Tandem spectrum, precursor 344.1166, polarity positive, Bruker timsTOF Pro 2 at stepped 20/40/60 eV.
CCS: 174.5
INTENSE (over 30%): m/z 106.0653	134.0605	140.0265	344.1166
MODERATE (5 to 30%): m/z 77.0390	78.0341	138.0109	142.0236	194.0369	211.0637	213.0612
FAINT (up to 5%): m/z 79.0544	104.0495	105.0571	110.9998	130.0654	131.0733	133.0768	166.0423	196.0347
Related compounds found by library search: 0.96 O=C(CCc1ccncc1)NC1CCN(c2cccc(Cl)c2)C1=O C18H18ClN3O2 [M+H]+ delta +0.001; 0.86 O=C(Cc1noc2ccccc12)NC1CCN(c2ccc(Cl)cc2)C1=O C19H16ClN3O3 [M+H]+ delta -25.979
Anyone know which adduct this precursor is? [M+H]+
neutral_monoisotopic_mass: 343.1088
Candidate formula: C18H18ClN3O2
Give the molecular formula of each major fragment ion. 140.0265 C7H7ClN+, 134.0605 C8H8NO+, 106.0653 C7H8N+
Tentative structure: C1(NC(=O)CCc2ccncc2)CCN(c2ccc(Cl)cc2)C1=O
